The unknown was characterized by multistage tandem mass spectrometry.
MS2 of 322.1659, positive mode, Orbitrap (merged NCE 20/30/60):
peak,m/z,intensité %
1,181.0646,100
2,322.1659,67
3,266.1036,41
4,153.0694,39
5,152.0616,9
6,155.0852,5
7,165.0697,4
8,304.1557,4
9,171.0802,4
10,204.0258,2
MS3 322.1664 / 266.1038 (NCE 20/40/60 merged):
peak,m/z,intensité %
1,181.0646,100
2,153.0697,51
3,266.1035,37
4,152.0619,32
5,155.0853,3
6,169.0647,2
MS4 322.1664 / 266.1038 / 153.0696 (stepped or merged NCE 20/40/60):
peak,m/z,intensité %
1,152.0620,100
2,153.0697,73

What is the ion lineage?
C18H20N5O+, minus C4H8 gives C14H12N5O+, minus C2H3N5O gives C12H9+
Q: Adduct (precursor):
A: [M+H]+
Q: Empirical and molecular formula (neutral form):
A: C18H19N5O
Q: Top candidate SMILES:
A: CCCCn1nnc(NC(=O)c2ccc(-c3ccccc3)cc2)n1
Q: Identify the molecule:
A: N-(2-butyl-2H-tetraazol-5-yl)[1,1'-biphenyl]-4-carboxamide
